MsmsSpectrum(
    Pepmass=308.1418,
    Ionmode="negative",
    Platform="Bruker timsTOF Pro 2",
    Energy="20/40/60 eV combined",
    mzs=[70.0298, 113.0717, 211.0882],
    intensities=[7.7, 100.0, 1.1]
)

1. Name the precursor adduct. [M-H]-
2. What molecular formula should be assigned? C15H20FN3O3
3. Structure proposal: COc1ccc(C(C)NC(=O)N2CCC(C(N)=O)C2)cc1F
